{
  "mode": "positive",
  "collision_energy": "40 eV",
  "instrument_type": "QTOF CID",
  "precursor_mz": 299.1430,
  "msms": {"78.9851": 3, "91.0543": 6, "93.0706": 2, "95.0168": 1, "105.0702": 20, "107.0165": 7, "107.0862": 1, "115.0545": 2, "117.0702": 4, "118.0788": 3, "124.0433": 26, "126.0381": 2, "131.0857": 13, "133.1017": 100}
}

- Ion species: [M+H]+
- Monoisotopic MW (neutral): 298.1351
- Assign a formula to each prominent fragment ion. 133.1017 C10H13+, 131.0857 C10H11+, 124.0433 C3H10NO2S+, 107.0165 C3H7O2S+, 105.0702 C8H9+
- From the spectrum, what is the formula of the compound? C14H22N2O3S
- Inferred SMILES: Cc1cccc(C(C)NC(=O)NCCS(C)(=O)=O)c1C
